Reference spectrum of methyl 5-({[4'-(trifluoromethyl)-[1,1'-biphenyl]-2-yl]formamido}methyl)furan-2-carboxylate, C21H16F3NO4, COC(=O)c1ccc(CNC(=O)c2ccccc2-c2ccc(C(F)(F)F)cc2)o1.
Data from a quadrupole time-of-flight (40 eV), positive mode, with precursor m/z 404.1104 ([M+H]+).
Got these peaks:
Peak: 79.019, Intensity: 7 | Peak: 111.045, Intensity: 28 |
Peak: 127.020, Intensity: 9 | Peak: 139.040, Intensity: 66 |
Peak: 201.052, Intensity: 15 | Peak: 249.053, Intensity: 100
CCS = 186.5
